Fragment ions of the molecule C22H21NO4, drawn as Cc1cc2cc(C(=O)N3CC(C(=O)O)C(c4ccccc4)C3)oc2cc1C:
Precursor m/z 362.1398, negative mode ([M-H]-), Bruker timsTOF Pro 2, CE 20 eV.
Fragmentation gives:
peaks = [(117.071,30),(145.066,34),(188.072,36),(318.151,28),(362.140,100)]
